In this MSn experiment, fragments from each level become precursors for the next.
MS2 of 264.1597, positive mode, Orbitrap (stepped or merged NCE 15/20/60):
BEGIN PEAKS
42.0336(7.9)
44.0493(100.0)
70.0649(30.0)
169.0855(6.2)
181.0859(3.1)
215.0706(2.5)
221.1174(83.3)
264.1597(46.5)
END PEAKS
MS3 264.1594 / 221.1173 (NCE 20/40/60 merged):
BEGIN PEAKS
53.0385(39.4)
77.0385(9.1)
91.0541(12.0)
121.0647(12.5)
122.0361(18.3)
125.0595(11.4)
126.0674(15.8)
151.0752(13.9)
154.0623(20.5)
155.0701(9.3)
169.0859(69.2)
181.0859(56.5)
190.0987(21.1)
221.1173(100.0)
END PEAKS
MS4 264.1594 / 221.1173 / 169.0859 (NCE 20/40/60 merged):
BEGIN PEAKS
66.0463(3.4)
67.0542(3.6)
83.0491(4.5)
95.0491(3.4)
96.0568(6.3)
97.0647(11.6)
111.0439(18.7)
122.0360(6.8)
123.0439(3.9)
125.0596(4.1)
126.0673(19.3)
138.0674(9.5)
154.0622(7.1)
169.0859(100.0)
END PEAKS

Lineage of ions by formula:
C15H22NO3+, minus C2H5N gives C13H17O3+, minus C4H4 gives C9H13O3+
ADDUCT	[M+H-H2O]+
FORMULA	C15H23NO4
SMILES	COc1cc(OC)c(C2CCN(C)CC2O)c(OC)c1
